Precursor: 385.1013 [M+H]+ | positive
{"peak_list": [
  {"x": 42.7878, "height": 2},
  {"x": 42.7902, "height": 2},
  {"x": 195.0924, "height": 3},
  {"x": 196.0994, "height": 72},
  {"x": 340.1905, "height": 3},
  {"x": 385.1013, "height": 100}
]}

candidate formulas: C20H17FN2O3S (-1.0 ppm), C9H17ClF4N6O4 (+1.1 ppm), C13H23ClFN4O2PS (-3.0 ppm); 82 CHNOPSFCl formulas within 5 ppm
formula: C20H17FN2O3S
precursor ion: C20H18FN2O3S+
groups: methoxy, aniline nitrogen, sulfonamide, benzene ring, pyridine, aryl fluoride
smiles: COc1ccc(F)cc1S(=O)(=O)N1CCc2cc(-c3ccncc3)ccc21
instrument: Orbitrap ID-X
collision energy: NCE 20%
